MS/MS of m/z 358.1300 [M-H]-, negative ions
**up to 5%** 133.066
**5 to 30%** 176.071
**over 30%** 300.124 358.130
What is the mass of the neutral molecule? 359.1369. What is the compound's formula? C19H21NO6. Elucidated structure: COc1ccc(OC(C)C(=O)Nc2ccc(OCC(=O)O)cc2C)cc1. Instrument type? Bruker timsTOF Pro 2. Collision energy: 20 eV. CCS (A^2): 180.0.
